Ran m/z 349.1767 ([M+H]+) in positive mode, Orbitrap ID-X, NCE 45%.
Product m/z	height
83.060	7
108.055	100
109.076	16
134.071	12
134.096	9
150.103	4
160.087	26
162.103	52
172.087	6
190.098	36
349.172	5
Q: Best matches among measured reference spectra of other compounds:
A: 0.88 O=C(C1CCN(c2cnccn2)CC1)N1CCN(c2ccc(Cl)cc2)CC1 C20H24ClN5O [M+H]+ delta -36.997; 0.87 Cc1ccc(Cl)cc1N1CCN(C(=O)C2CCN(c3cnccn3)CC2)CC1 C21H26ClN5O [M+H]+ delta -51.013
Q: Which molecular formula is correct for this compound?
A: C19H20N6O
Q: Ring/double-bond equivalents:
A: 13
Q: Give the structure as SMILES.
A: O=C(Nc1ccc(-c2cnc[nH]2)cc1)C1CCN(c2cnccn2)CC1
